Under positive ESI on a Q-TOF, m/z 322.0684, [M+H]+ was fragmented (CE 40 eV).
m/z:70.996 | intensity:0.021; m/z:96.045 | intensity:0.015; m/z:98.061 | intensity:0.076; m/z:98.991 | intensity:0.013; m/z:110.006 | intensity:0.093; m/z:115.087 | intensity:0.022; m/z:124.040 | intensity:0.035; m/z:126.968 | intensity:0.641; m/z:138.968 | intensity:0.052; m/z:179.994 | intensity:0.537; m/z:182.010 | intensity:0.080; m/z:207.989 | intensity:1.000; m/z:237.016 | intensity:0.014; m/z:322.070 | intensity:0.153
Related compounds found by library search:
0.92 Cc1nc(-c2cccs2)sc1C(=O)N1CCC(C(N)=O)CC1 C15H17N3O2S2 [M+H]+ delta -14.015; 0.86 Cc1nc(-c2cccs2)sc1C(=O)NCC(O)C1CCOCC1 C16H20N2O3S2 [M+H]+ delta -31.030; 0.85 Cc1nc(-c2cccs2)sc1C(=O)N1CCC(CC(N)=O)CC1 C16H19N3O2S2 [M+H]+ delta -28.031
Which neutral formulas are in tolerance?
C14H15N3O2S2 (+1.7 ppm), C11H13F6NOS (-3.4 ppm), C7H15F3N5O2PS (-7.8 ppm), C8H15ClF3N5OS (-8.3 ppm); 73 CHNOPSFCl formulas within 10 ppm
Molecular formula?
C14H15N3O2S2
Precursor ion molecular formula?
C14H16N3O2S2+
Write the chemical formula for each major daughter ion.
207.989 C9H6NOS2+, 182.010 C8H8NS2+, 179.994 C8H6NS2+, 110.006 C5H4NS+, 98.061 C5H8NO+
Canonical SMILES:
Cc1nc(-c2cccs2)sc1C(=O)N1CCC(C(N)=O)C1
